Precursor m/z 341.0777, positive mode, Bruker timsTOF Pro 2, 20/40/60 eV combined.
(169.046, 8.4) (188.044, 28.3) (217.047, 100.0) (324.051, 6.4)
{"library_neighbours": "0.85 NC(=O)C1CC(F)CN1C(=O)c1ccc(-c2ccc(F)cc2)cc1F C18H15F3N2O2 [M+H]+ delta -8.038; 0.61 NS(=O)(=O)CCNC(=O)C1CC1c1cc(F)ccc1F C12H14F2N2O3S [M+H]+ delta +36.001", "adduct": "[M+H]+", "neutral_mass": "340.0693", "formula": "C15H14F2N2O3S", "rdbe": "9", "smiles": "NS(=O)(=O)CCNC(=O)c1ccc(-c2ccc(F)cc2)cc1F", "name": "3,4'-difluoro-N-(2-sulfamoylethyl)-[1,1'-biphenyl]-4-carboxamide"}
